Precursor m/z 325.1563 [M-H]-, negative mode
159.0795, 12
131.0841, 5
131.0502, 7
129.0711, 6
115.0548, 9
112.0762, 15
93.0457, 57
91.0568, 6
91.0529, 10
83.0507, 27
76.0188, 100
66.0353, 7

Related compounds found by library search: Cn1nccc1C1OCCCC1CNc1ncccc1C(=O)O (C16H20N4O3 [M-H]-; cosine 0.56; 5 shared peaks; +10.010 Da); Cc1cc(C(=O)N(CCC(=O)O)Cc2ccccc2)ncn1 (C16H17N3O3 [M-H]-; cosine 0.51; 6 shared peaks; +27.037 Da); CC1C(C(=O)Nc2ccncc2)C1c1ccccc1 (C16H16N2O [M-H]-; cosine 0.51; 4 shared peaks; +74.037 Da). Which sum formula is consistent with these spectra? C19H22N2O3. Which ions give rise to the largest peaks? 93.0457 C5H5N2-, 83.0507 C5H7O-, 76.0188 C5H2N-. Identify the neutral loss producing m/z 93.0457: C14H16O3. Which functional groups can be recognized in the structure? carboxylic acid, alcohol, benzene ring, pyridine, piperidine. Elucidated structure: O=C(O)c1ccc(N2CCCC(CO)(Cc3ccccc3)C2)nc1. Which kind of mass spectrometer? Bruker timsTOF Pro 2. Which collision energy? 60 eV. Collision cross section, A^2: 189.4.
